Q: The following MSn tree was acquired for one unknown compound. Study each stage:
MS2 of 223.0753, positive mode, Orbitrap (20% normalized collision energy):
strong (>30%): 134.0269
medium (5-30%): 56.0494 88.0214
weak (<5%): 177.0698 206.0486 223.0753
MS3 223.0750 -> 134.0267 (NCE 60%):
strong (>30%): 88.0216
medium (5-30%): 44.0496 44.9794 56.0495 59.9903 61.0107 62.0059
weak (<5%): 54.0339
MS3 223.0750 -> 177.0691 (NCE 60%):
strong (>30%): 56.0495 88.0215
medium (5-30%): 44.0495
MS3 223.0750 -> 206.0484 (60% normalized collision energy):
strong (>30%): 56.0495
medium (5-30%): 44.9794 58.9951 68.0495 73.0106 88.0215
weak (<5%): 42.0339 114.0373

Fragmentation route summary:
C7H15N2O4S+ -(C3H7NO2)-> C4H8NO2S+
C7H15N2O4S+ -(CH2O2)-> C6H13N2O2S+
C7H15N2O4S+ -(H3N)-> C7H12NO4S+
adduct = [M+H]+
formula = C7H14N2O4S
np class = Amino acids and Peptides / Small peptides
smiles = C(=O)(O)C(N)CCSCC(N)C(=O)O
name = L-cystathionine
